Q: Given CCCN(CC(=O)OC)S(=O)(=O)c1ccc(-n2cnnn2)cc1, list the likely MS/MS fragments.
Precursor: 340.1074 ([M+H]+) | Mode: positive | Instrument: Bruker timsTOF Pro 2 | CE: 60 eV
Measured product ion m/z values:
S [>30%]: 90.0339, 117.0452, 146.0592. M [5-30%]: 76.0308, 94.9797, 105.0449, 133.0400. W [<5%]: 93.9956, 103.0412, 119.0592, 139.9926, 145.0511.
